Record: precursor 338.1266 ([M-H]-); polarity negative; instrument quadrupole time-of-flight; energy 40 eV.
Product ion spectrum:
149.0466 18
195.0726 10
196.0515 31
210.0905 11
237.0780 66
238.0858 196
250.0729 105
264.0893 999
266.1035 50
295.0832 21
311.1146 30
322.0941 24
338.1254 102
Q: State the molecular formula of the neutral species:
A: C17H17N5O3
Q: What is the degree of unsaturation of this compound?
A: 12
Q: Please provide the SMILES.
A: COCC(=O)N1CCc2cc(Nc3ncnc4onc(C)c34)ccc21
